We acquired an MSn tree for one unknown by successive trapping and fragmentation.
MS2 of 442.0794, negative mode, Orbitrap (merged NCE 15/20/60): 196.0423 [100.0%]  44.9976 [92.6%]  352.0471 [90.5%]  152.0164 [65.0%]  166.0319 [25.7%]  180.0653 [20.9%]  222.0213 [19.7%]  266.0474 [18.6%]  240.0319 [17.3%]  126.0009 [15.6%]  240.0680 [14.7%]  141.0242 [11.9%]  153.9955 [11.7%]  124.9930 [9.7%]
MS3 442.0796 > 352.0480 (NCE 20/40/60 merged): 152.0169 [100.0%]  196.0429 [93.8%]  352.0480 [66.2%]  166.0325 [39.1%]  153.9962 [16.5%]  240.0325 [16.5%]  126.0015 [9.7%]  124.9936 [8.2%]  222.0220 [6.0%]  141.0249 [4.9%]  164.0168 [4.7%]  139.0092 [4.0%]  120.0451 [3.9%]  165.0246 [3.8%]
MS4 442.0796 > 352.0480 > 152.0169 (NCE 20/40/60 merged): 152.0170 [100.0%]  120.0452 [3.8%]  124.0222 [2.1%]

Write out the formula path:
C18H20NO10S- -(C3H6O3)-> C15H14NO7S- -(C8H8O6)-> C7H6NOS-
1. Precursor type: [M+HCOO]-
2. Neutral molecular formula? C17H19NO8S
3. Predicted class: Amino acids, peptides, and analogues
4. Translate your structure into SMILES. Cc1oc(=O)oc1COC(=O)C1=C(C2CCCO2)SC2C(C(C)O)C(=O)N12
